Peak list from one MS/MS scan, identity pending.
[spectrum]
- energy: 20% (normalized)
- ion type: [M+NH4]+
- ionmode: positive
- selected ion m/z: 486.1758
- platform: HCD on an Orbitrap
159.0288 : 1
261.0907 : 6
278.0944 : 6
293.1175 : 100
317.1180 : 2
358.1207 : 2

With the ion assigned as [M+NH4]+, the free molecule has mass 486.1758 - 18.0338 = 468.1420.
Considering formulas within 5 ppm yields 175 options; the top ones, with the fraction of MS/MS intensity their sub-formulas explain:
C25H24O9 -0.1 ppm, 99%
C19H22F6N4OS +0.3 ppm, 100%
C16H26FN4O9P -0.4 ppm, 100%
C20H21N8O4P -0.8 ppm, 100%
C17H19F3N10OS +0.8 ppm, 100%
Tie-break: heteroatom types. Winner C25H24O9 (-0.1 ppm, RDBE 14); runner-up C20H21N8O4P needs more element kinds.
Can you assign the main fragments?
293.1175 C19H17O3+, loss of C6H11NO6
261.0907 C18H13O2+, loss of C7H15NO7
Class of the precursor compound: Benzenoids > Benzene and substituted derivatives > Terphenyls
Identify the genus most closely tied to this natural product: Streptomyces
The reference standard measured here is Echoside B, C25H24O9, c1(-c2c(OC3OC(C(=O)O)C(O)C(O)C3O)cc(-c3ccccc3)c(OC)c2O)ccccc1.
